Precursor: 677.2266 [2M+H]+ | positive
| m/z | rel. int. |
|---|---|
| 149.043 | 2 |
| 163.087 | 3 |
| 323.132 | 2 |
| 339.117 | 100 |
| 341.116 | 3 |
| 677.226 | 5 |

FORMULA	C19H18N2O2S
GROUPS	amide; lactam; thioether; benzene ring
SMILES	O=C1NCCc2ccc(NC(=O)C3SCCc4ccccc43)cc21
INSTRUMENT	Bruker timsTOF Pro 2
COLLISION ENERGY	20 eV
CCS	252.5
